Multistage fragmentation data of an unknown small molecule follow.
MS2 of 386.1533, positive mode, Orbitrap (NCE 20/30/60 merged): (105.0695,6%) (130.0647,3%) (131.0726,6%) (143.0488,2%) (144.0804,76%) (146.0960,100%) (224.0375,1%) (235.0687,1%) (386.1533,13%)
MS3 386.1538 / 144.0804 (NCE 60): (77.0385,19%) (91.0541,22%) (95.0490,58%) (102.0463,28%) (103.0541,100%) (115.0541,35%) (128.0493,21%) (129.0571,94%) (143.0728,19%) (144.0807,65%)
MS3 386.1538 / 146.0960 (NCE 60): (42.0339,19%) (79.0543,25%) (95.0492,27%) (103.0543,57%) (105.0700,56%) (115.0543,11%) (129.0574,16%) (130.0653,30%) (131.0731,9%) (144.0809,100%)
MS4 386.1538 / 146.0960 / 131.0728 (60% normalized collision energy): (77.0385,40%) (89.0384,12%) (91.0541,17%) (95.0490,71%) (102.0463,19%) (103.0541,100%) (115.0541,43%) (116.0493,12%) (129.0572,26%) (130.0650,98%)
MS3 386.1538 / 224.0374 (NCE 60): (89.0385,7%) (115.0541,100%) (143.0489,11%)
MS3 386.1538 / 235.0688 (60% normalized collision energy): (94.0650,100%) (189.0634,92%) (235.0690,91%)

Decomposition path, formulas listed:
C20H24N3O3S+, minus C10H14N2O3S gives C10H10N+
C20H24N3O3S+, minus C10H12N2O3S gives C10H12N+, minus CH3 gives C9H9N+
C20H24N3O3S+, minus C10H14N2 gives C10H10NO3S+
Adduct: [M+H]+
Formula: C20H23N3O3S
Smiles: N(C(=O)c1cc2c(c(S(N)(=O)=O)c1)CCC2)C1CN(C)Cc2ccccc21
